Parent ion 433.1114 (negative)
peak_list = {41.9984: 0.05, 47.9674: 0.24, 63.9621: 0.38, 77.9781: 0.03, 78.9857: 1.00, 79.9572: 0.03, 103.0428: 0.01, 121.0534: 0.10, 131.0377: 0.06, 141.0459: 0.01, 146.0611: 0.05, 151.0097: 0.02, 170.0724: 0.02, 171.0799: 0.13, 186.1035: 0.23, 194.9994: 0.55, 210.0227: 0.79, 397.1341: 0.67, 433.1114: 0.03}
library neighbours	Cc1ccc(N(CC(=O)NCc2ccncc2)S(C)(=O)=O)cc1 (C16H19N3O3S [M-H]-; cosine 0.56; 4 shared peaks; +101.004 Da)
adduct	[M+Cl]-
candidate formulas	C11H22F4N4O7 (-1.2 ppm), C20H22N4O3S (+1.9 ppm), C17H20F6N2O2 (-2.3 ppm), C13H26ClF3N2O6 (-2.9 ppm), C27H23ClO (-4.4 ppm); 76 CHNOPSFCl formulas within 5 ppm
formula	C20H22N4O3S
fragments	397.1341 C20H21N4O3S-; 210.0227 C9H8NO3S-; 78.9857 CH3O2S-
diagnostic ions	41.9984 = cyanate
groups	sulfone; urea; benzene ring; pyrazole
smiles	Cc1nn(C)c(NC(=O)Nc2ccc(CS(C)(=O)=O)cc2)c1-c1ccccc1
name	3-(1,3-dimethyl-4-phenyl-1H-pyrazol-5-yl)-1-[4-(methanesulfonylmethyl)phenyl]urea
instrument	Orbitrap ID-X, MSn scans merged into one pseudo-MS2
collision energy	merged NCE 15/20/40/60
